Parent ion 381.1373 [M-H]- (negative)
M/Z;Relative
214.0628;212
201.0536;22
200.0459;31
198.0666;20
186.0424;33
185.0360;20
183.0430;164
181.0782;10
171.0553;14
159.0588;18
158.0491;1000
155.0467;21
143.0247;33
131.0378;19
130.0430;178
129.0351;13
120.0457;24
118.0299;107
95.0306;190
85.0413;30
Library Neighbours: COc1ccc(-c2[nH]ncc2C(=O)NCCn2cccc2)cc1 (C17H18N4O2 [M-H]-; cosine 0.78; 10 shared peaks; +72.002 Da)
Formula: C20H19FN4O3
Fragments: 158.0491 C9H6N2O-, 118.0299 C7H4NO-, 95.0306 C6H4F-
Smiles: COc1ccc(-c2n[nH]cc2C(=O)NCCNC(=O)c2ccc(F)cc2)cc1
Instrument: Bruker timsTOF Pro 2
Collision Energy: 60 eV
Ccs: 193.2
